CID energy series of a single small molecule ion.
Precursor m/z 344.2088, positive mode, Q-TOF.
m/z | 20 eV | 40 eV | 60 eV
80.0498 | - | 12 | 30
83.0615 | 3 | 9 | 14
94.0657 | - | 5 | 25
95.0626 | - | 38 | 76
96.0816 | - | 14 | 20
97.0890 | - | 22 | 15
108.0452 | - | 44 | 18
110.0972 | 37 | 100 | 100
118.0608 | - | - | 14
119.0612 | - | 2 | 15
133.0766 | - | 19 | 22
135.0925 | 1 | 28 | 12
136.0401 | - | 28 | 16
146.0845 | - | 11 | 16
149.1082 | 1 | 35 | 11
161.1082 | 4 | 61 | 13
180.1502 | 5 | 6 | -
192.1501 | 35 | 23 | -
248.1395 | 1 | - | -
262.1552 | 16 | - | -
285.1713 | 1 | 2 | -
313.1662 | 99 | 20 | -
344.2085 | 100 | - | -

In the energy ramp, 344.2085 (C18H26N5O2+) starts as the base peak and 110.0972 (C7H12N+) ends as it.
ADDUCT: [M+H]+
FORMULA: C18H25N5O2
SMILES: CN1CCCC(CNC(=O)c2cc(C3CC3)no2)C1c1ccnn1C
